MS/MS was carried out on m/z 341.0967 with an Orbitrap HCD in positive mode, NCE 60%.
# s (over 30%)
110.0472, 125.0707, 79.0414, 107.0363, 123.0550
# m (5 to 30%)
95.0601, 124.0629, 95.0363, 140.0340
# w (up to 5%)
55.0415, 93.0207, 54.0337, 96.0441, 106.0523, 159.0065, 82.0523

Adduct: [M+H]+
Formula: C15H17FN2O4S
Precursor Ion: C15H18FN2O4S+
Fragments: 125.0707 C6H9N2O+, 123.0550 C6H7N2O+, 110.0472 C5H6N2O+, 107.0363 C6H5NO+, 79.0414 C5H5N+
Smiles: c1cc(OC(C)C)c(S(=O)(=O)Nc2cccnc2OC)cc1F
